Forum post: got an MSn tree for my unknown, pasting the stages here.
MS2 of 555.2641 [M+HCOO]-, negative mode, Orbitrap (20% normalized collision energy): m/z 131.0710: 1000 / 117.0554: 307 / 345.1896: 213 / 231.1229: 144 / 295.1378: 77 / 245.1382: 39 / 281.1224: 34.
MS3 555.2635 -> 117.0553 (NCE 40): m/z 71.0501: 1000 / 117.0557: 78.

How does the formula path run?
C24H43O14- -(C19H34O11)-> C5H9O3-
Formula: C23H42O12
Smiles: OC(C(=O)OC(C(=O)OC(C(=O)OCC(O)C(O)C(O)C(O)CO)C(C)CC)C(C)C)C(C)CC
